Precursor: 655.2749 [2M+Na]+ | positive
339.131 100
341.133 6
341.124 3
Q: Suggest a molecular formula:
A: C15H22F2N2OS
Q: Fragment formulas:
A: 339.131 C15H22F2N2NaOS+
Q: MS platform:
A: Bruker timsTOF Pro 2
Q: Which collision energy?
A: stepped 20/40/60 eV
Q: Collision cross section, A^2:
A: 246.9
